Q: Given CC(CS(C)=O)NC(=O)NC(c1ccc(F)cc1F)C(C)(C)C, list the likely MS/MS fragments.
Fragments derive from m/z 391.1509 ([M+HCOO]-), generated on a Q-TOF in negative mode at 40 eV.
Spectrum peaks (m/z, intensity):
TALL, >30% at m/z 221.1095.
MEDIUM, 5-30% at m/z 81.0454; 113.0193; 145.0438; 164.0385; 224.0886.
SHORT, <5% at m/z 67.0300; 77.0061; 146.0244; 167.0181.
Ion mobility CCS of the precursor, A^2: 189.4
